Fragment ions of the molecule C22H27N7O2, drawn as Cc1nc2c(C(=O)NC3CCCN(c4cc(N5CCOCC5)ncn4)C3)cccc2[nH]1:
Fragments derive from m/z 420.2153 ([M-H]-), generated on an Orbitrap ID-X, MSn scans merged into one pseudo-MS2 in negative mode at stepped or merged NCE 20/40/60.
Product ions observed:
Mass      Abundance assignment
41.9984   12        CNO-
130.0537  21        C8H6N2-
131.0614  100       C8H7N2-
155.0489  8         C9H5N3-
156.0567  34        C9H6N3-
174.0671  51        C9H8N3O-
179.0938  11        C8H11N4O-
420.2154  40        C22H26N7O2-
